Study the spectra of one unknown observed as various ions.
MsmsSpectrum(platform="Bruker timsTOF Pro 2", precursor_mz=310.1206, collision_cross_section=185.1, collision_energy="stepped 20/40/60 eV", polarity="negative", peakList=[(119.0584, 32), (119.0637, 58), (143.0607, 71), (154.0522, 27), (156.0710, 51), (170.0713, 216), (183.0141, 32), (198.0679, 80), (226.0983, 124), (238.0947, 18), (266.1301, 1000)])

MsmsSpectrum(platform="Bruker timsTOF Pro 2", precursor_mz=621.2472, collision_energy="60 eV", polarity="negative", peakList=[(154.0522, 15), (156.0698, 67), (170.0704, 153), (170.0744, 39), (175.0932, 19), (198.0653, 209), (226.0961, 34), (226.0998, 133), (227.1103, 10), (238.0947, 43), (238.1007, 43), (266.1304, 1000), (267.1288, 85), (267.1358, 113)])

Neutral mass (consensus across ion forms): 311.1279 from 310.1206 as [M-H]-, 311.1272 from 621.2472 as [2M-H]-
{"formula": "C17H17N3O3", "fragments": "from the [2M-H]- precursor, 266.1304 C16H16N3O-; 238.1007 C14H12N3O-; 226.0998 C13H12N3O-; 198.0653 C11H8N3O-; 156.0698 C10H8N2-", "smiles": "O=C(O)c1ccn(-c2cccc(CNC(=O)C3CC34CC4)c2)n1"}
